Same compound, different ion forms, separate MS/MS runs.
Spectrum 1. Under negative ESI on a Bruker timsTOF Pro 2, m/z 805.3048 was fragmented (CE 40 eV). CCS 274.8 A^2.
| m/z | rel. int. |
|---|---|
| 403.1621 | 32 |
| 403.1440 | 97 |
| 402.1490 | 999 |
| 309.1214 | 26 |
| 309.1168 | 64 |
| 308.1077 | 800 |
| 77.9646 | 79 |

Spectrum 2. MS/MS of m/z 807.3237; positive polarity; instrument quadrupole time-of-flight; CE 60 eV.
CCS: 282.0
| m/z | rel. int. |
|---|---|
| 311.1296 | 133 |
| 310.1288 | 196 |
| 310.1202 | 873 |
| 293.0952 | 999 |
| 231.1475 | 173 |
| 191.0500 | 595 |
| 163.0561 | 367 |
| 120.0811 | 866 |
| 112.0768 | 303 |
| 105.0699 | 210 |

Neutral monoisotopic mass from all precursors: 403.1560 from 805.3048 as [2M-H]-; 403.1582 from 807.3237 as [2M+H]+.
- Chemical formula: C20H25N3O4S
- Label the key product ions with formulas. from the [2M-H]- precursor, 402.1490 C20H24N3O4S-; 308.1077 C14H18N3O3S-; 77.9646 NO2S-
- Structure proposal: C1(C(=O)NCc2ccccc2COc2ccccc2)CCN(S(N)(=O)=O)CC1
